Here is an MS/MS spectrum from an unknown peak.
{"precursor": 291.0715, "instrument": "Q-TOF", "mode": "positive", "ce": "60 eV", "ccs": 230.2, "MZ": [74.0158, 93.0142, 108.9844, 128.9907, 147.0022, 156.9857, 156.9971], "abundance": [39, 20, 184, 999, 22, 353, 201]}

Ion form [M+H]+; neutral M computed as 291.0715 - 1.0073 = 290.0642.
Of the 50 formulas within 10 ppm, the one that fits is C12H13ClF2N2O2 (+3.0 ppm, RDBE 6).
Product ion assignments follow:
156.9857 C7H3ClFO+, loss of C5H11FN2O
128.9907 C6H3ClF+, loss of C6H11FN2O2
108.9844 C6H2Cl+, loss of C6H12F2N2O2
74.0158 C3H3FO+, loss of C9H11ClFN2O
Fragment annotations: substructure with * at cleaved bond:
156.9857 *C(=O)c1ccc(F)c(Cl)c1
128.9907 *c1ccc(F)c(Cl)c1
108.9844 *c1ccc(*)c(Cl)c1
We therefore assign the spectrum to C(C)(NC(=O)c1ccc(F)c(Cl)c1)C(=O)NCCF, a compound of formula C12H13ClF2N2O2.
